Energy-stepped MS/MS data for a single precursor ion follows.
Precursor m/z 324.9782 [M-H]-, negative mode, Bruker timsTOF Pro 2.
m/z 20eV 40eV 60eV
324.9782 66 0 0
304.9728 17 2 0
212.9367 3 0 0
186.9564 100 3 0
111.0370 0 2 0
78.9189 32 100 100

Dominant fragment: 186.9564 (C7H5BrF-) at low energy, 78.9189 (Br-) at high energy.
Interpreted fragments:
304.9728 C13H7BrFN2O-; 186.9564 C7H5BrF-; 78.9189 Br-
Deduce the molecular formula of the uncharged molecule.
C13H9BrF2N2O
Elucidated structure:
O=C(Cc1ccc(Br)c(F)c1)Nc1ccncc1F
State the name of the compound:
2-(4-bromo-3-fluorophenyl)-N-(3-fluoropyridin-4-yl)acetamide
